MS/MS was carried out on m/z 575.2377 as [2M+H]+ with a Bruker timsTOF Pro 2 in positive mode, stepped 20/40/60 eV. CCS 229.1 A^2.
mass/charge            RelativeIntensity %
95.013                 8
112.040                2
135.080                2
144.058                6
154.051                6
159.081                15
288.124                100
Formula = C16H17NO4
Fragments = 288.124 C16H18NO4+; 159.081 C11H11O+; 95.013 C5H3O2+
Smiles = COc1cccc(C2CC(O)CN2C(=O)c2ccco2)c1
